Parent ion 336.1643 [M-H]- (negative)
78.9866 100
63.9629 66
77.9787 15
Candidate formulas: C18H27NO3S (+1.2 ppm), C18H25ClFN3 (-1.6 ppm), C12H28N5O2PS (+4.3 ppm), C14H23N7OS (+9.2 ppm); 30 CHNOPSFCl formulas within 10 ppm
Best-fit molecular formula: C18H27NO3S
For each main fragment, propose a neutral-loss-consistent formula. 78.9866 CH3O2S-, 77.9787 CH2O2S-, 63.9629 O2S-
Structural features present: amide, sulfone, benzene ring
Connectivity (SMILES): CC(C)S(=O)(=O)CC(=O)NC1CCCCC1Cc1ccccc1
Instrument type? Bruker timsTOF Pro 2
Collision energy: 60 eV
Collision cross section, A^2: 185.0
